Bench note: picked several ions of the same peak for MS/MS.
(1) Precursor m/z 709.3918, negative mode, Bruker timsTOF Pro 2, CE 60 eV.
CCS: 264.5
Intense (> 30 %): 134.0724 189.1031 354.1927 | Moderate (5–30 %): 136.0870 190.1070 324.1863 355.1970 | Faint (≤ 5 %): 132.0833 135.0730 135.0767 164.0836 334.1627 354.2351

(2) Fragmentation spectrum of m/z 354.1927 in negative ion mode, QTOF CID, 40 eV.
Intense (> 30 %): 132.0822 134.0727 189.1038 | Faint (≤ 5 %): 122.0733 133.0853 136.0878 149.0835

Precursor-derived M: 355.1995 from 709.3918 as [2M-H]-; 355.2000 from 354.1927 as [M-H]-.
1. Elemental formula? C19H25N5O2
2. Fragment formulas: from the [2M-H]- precursor, 354.1927 C19H24N5O2-, 189.1031 C11H13N2O-, 136.0870 C7H10N3-, 134.0724 C7H8N3-, 132.0833 C9H10N-
3. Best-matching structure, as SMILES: Cc1n[nH]c(C2CCOC2CN(C)C(=O)c2ccc(C3CC3)nc2C)n1
